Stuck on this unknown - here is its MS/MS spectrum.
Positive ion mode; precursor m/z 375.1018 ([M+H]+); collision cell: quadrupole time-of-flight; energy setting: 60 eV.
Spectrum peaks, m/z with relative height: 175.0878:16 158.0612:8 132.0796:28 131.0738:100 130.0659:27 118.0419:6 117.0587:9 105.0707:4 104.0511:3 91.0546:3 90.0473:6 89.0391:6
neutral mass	374.0936
fragments	175.0878 C10H11N2O+, 158.0612 C10H8NO+, 131.0738 C9H9N+, 130.0659 C9H8N+, 117.0587 C8H7N+
formula	C18H18N2O5S
groups	carboxylic acid; amide; aniline nitrogen; sulfonamide; benzene ring
smiles	Cc1ccc(S(=O)(=O)N2CCCc3cc(C(N)=O)ccc32)cc1C(=O)O
name	5-[(6-carbamoyl-1,2,3,4-tetrahydroquinolin-1-yl)sulfonyl]-2-methylbenzoic acid
